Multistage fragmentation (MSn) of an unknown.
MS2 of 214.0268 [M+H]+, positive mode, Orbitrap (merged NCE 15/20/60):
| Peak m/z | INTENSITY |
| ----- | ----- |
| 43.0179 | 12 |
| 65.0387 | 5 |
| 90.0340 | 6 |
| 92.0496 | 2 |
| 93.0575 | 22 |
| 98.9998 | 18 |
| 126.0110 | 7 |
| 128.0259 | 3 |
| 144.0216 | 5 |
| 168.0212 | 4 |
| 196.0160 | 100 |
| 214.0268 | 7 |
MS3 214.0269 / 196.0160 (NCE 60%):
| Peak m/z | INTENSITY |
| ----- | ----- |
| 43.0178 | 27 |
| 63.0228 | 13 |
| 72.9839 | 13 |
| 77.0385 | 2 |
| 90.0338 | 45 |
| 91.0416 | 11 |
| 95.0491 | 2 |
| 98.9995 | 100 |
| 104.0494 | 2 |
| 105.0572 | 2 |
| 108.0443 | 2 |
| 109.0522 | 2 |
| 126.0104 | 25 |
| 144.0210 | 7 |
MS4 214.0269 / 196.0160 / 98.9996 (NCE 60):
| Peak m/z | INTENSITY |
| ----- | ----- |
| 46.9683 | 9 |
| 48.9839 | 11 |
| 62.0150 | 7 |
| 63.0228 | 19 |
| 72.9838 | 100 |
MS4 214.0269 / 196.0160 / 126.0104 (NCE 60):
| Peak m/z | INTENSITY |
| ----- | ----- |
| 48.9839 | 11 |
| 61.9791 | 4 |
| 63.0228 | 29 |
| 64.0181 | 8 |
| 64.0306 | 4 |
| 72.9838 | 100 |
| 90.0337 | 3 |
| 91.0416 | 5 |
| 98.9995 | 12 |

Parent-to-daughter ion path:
C9H9ClNO3+, minus H2O gives C9H7ClNO2+, minus C3H2O2 gives C6H5ClN+
- What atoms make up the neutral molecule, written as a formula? C9H8ClNO3
- Putative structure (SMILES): CC(=O)Nc1ccc(Cl)c(C(=O)O)c1
- Identified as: 5-acetamido-2-chlorobenzoic acid
